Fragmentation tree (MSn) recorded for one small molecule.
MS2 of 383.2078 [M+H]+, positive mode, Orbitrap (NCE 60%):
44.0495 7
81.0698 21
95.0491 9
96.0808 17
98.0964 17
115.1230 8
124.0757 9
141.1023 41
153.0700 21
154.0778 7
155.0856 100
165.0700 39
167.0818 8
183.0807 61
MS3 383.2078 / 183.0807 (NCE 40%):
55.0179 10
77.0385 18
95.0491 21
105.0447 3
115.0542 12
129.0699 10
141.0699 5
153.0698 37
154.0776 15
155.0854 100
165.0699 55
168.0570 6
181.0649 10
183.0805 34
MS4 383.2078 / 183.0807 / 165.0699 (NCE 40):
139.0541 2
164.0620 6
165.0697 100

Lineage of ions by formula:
C21H27N4O3+, minus C8H16N4O2 gives C13H11O+, minus H2O gives C13H9+
Formula: C21H26N4O3
Smiles: NC(=O)NCC1CCCN(C(=O)NCc2ccccc2Oc2ccccc2)C1
